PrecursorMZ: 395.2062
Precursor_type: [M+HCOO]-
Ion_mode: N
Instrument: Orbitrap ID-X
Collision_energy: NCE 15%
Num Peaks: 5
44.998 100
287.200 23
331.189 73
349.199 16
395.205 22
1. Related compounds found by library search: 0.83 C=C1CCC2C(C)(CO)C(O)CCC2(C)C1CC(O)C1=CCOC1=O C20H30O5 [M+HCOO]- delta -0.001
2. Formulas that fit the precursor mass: C14H31N4O4P (-0.8 ppm), C24H30S (+3.4 ppm), C20H30O5 (-3.8 ppm); 12 CHNOPSFCl formulas within 5 ppm
3. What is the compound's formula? C20H30O5
4. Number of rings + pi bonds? 6
5. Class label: Lactones / Gamma butyrolactones
6. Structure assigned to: Andropanolide
7. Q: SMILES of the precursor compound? C=C1CCC2C(C)(CO)C(O)CCC2(C)C1CC=C1C(=O)OCC1O
8. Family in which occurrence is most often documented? Acanthaceae
